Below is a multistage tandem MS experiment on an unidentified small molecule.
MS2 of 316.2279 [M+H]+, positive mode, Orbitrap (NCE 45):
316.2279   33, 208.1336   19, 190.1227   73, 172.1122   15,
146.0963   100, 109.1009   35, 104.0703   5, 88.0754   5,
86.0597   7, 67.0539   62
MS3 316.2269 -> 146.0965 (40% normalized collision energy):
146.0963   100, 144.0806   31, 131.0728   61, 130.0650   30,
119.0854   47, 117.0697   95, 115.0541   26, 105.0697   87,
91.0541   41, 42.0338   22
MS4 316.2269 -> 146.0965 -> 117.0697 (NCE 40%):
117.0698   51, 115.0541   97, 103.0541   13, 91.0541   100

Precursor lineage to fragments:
C20H30NO2+ -(C10H18O2)-> C10H12N+ -(CH3N)-> C9H9+
FORMULA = C20H29NO2
CLASS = Organoheterocyclic compounds > Tetrahydroisoquinolines
SMILES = OC(COCC1CC2CCC1C2)CN1CCc2ccccc2C1
